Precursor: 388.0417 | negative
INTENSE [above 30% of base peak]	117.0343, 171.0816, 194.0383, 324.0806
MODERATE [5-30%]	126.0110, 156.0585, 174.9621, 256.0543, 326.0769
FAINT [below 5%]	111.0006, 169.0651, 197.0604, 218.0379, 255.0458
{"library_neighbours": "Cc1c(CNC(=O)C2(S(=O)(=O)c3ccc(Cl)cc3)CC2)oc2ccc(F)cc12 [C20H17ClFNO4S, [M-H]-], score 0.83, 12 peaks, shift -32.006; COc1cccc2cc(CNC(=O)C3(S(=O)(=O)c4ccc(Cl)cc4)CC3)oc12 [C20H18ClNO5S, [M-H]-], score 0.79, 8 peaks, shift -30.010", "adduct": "[M-H]-", "candidate_formulas": "C19H16ClNO4S (+0.3 ppm), C14H11ClF3N5O3 (-3.3 ppm), C11H15Cl2F2N5O4 (+5.3 ppm), C15H11F4N3O3S (+8.4 ppm), C20H14ClF2NOS (+9.5 ppm); 191 CHNOPSFCl formulas within 10 ppm", "formula": "C19H16ClNO4S", "precursor_ion": "C19H15ClNO4S-", "fragments": "174.9621 C6H4ClO2S-; 117.0343 C8H5O-", "groups": "amide; sulfone; benzene ring; furan; aryl chloride", "smiles": "O=C(NCc1cc2ccccc2o1)C1(S(=O)(=O)c2ccc(Cl)cc2)CC1", "name": "N-[(1-benzofuran-2-yl)methyl]-1-(4-chlorobenzenesulfonyl)cyclopropane-1-carboxamide", "instrument": "Bruker timsTOF Pro 2", "collision_energy": "stepped 20/40/60 eV", "ccs": "190.9"}
